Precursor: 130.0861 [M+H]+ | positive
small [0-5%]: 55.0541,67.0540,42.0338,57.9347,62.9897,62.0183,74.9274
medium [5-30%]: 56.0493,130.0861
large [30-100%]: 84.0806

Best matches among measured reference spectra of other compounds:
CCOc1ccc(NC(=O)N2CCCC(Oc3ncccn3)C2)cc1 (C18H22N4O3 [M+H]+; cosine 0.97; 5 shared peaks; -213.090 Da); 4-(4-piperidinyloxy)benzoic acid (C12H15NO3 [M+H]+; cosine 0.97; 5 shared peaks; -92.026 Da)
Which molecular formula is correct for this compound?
C6H11NO2
Parent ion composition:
C6H12NO2+
Which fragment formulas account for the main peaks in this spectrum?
84.0806 C5H10N+, 56.0493 C3H6N+, 55.0541 C4H7+
Losses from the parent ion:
CH2O2 (formic acid (or H2O + CO)) to 84.0806, C2H5NO2 (glycine) to 55.0541
Compound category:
Amino acids, peptides, and analogues
Assigned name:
L-pipecolate
Putative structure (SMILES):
O=C(O)C1CCCCN1
Known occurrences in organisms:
Phaseolus vulgaris, Lunaria annua and others
Which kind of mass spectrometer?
Orbitrap ID-X
Which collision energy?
stepped or merged NCE 20/30/60
